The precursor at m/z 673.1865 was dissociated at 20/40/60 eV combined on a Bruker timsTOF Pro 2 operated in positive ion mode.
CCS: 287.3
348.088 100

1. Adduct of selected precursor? [2M+Na]+
2. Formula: C15H19NO5S
